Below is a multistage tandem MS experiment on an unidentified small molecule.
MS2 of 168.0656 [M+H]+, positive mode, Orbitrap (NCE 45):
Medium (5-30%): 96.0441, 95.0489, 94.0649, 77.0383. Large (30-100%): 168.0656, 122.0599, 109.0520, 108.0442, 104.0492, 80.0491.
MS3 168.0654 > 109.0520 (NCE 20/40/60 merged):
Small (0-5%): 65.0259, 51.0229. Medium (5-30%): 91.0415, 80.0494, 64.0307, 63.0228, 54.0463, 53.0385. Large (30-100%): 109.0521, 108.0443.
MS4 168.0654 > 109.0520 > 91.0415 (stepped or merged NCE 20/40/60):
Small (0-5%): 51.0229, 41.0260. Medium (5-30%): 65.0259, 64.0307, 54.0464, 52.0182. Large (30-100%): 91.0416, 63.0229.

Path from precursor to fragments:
C8H10NO3+ -(C2H3O2)-> C6H7NO+ -(H2O)-> C6H5N+
What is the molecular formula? C8H9NO3. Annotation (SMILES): c1cc(=O)[nH]cc1CCC(=O)O.
